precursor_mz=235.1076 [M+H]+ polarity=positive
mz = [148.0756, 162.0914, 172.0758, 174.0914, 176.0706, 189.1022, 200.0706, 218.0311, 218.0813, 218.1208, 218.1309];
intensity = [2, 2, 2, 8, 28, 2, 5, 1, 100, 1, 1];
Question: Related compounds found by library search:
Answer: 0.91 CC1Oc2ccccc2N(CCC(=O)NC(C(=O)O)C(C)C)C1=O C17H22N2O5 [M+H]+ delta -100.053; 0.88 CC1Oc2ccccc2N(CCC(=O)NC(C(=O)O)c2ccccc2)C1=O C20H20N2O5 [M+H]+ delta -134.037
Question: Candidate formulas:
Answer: C12H14N2O3 (-0.5 ppm), C7H15ClN6O (+3.1 ppm), C6H15N6O2P (+3.9 ppm); 4 CHNOPSFCl formulas within 5 ppm
Question: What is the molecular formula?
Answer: C12H14N2O3
Question: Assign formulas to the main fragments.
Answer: 218.0813 C12H12NO3+; 200.0706 C12H10NO2+; 176.0706 C10H10NO2+; 174.0914 C11H12NO+
Question: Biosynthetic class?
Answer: Amino acids and Peptides; Small peptides; Aminoacids
Question: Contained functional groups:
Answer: carboxylic acid; methoxy; primary amine; benzene ring; indole
Question: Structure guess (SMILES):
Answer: COc1ccc2[nH]cc(CC(N)C(=O)O)c2c1
Question: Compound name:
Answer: 5-Methoxy-dl-tryptophan
Question: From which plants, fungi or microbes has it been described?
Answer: Solanum lycopersicum
Question: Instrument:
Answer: Orbitrap ID-X
Question: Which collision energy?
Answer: NCE 20%
